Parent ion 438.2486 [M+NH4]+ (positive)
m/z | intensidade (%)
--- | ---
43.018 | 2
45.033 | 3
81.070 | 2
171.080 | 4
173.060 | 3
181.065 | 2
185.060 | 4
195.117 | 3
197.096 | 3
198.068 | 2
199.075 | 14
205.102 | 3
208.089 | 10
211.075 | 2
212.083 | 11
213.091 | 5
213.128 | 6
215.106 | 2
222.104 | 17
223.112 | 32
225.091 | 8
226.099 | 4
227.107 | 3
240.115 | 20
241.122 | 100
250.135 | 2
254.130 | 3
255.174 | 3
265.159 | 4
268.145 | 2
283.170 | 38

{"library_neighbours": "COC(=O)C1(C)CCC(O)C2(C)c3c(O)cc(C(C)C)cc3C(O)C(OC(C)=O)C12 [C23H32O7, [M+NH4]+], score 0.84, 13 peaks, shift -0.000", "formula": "C23H32O7", "fragments": "283.170 C19H23O2+; 241.122 C16H17O2+; 240.115 C16H16O2+; 223.112 C16H15O+; 222.104 C16H14O+", "smiles": "COC(=O)C1(C)CCC(O)C2(C)c3cc(O)c(C(C)C)cc3C(O)C(OC(C)=O)C12", "instrument": "Orbitrap ID-X", "collision_energy": "NCE 60%"}
